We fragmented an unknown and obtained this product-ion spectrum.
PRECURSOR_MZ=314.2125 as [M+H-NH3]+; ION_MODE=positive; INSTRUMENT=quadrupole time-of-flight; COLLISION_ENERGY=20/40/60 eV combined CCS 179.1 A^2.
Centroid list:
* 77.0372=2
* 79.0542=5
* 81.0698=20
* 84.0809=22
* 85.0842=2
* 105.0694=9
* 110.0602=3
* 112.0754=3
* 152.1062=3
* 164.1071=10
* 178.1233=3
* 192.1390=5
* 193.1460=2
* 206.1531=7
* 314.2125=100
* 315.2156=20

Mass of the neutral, [M+H-NH3]+ basis: 314.2125 + 16.0193 = 330.2318 Da
Of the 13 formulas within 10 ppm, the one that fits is C20H30N2O2 (+3.2 ppm, RDBE 7).
How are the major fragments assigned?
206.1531 C13H20NO+, loss of C7H8O
192.1390 C12H18NO+, loss of C8H10O
164.1071 C10H14NO+, loss of C10H14O
105.0694 C8H9+, loss of C12H19NO2
84.0809 C5H10N+, loss of C15H18O2; tetrahydropyridinium (piperidine type)
81.0698 C6H9+, loss of C14H19NO2
79.0542 C6H7+, loss of C14H21NO2
ID: Cc1cccc(C)c1OC1CCN(C(=O)C2CCCC(N)C2)CC1  FORMULA: C20H30N2O2
